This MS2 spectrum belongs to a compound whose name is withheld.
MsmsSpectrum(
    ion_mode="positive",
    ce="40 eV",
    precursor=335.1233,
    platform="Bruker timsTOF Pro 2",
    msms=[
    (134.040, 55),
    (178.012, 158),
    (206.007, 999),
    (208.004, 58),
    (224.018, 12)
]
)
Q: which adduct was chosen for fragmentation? [M+H]+
Candidate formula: C17H19FN2O2S
Output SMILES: CCN(CC1CCOC1)C(=O)c1csc(-c2ccc(F)cc2)n1
